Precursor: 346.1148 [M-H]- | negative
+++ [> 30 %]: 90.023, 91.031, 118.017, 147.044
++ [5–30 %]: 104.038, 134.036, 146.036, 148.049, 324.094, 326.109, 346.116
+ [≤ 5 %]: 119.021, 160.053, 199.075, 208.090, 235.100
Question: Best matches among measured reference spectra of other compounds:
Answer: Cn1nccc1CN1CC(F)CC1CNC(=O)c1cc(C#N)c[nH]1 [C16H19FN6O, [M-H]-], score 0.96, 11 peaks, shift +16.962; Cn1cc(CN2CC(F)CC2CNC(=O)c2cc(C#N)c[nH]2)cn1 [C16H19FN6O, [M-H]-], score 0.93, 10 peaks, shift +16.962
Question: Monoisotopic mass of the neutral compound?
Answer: 347.1216
Question: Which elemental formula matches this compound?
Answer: C16H18FN5OS
Question: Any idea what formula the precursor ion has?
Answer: C16H17FN5OS-
Question: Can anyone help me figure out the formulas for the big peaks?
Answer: 326.109 C16H16N5OS-, 147.044 C7H5N3O-, 146.036 C7H4N3O-, 134.036 C6H4N3O-, 91.031 C5H3N2-
Question: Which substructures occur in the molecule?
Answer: amide; tertiary amine; nitrile; pyrrolidine; thiazole
Question: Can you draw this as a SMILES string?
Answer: N(CC1CC(F)CN1Cc1csc(C)n1)C(=O)c1cc(C#N)c[nH]1
Question: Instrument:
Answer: Bruker timsTOF Pro 2
Question: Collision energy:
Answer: 40 eV
Question: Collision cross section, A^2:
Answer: 184.2
